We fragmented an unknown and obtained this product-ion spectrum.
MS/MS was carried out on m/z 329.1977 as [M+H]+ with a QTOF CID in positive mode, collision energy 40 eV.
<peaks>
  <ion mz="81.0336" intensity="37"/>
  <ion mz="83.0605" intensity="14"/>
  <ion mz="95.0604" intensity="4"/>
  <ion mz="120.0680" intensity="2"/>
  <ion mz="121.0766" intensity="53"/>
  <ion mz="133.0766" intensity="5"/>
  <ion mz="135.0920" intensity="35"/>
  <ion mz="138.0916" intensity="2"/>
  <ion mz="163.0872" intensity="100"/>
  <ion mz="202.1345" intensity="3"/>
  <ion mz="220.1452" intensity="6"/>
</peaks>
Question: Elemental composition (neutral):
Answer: C18H24N4O2
Question: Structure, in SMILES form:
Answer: Cn1ccnc1C1C(CNCc2ccco2)CCC(=O)N1C1CC1
